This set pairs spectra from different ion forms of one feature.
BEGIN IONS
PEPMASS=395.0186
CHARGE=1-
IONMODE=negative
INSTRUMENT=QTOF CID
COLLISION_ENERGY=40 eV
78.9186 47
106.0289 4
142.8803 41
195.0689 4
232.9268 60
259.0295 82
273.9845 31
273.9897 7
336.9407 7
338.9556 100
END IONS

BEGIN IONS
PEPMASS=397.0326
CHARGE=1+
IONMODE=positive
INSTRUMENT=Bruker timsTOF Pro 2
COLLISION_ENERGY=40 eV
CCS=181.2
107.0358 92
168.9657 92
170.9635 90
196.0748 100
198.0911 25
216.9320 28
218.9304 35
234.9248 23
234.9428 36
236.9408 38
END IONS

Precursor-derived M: 396.0259 from 395.0186 as [M-H]-; 396.0253 from 397.0326 as [M+H]+.
1. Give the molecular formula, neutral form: C15H17BrN4O2S
2. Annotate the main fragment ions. from the [M+H]+ precursor, 234.9428 C7H8BrO2S+; 216.9320 C7H6BrOS+; 168.9657 C7H6Br+; 107.0358 C4H3N4+
3. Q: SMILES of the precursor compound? Cc1ccc(S(=O)(=O)Nc2nn(C(C)(C)C)cc2C#N)c(Br)c1
4. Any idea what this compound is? 2-bromo-N-(1-tert-butyl-4-cyano-1H-pyrazol-3-yl)-4-methylbenzene-1-sulfonamide
